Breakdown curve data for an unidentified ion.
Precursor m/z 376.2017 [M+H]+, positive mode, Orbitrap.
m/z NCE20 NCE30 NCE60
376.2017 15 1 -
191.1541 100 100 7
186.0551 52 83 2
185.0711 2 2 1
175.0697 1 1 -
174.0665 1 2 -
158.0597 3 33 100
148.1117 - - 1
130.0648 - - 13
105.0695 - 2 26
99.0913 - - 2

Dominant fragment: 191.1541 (C12H19N2+) at low energy, 158.0597 (C10H8NO+) at high energy.
1. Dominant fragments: 191.1541 C12H19N2+; 186.0551 C11H8NO2+; 158.0597 C10H8NO+; 130.0648 C9H8N+; 105.0695 C8H9+
2. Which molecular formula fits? C23H25N3O2
3. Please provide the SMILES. O=C(Cc1cc2ccccc2[nH]c1=O)N1CCN(CCc2ccccc2)CC1
